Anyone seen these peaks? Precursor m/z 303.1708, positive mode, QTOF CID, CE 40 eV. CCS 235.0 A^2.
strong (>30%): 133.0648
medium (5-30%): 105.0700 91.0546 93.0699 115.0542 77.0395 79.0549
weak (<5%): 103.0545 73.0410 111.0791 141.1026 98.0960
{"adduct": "[M+H]+", "neutral_mass": "302.1630", "formula": "C17H22N2O3", "fragments": "133.0648 C9H9O+; 105.0700 C8H9+; 91.0546 C7H7+", "diagnostic_ions": "91.0546 = benzyl/tropylium; 77.0395 = phenyl", "groups": "alcohol; urea; benzene ring", "smiles": "O=C(NCCC1=CCOCC1)NC1c2ccccc2CC1O"}
